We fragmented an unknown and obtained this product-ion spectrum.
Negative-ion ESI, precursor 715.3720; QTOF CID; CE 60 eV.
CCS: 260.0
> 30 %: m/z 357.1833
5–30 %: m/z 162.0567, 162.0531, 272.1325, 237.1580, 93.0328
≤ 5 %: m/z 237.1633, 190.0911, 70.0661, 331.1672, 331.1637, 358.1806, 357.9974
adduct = [2M-H]-
neutral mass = 358.1893
formula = C20H26N2O4
rdbe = 9
smiles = C1CC2(CCO1)CCN(C(=O)c1ccccc1O)CCN2C(=O)C1CC1
